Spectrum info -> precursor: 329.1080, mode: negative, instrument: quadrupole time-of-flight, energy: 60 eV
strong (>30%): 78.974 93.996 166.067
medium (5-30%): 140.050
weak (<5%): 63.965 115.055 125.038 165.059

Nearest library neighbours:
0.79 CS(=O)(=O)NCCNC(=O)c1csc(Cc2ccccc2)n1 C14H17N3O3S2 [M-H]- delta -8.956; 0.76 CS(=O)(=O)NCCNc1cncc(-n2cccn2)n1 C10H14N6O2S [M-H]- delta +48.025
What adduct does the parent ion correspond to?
[M-H]-
Formula:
C16H18N4O2S
Main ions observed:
93.996 CH4NO2S-, 78.974 HNO2S-
What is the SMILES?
CC(C)(NS(C)(=O)=O)c1cn(-c2cccc3ccccc23)nn1
Best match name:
N-{2-[1-(naphthalen-1-yl)-1H-1,2,3-triazol-4-yl]propan-2-yl}methanesulfonamide
